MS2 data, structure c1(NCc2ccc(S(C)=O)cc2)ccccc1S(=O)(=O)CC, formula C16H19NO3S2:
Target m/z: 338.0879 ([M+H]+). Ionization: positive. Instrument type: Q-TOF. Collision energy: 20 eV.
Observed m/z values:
m/z          Intensity    label
153.0375     100          C8H9OS+
245.0871     27           C14H15NOS+
107.0496     17
228.0843     17           C14H14NS+
338.0887     7            C16H20NO3S2+
155.0341     6
274.0904     5            C15H16NO2S+
247.0865     2
CCS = 165.1
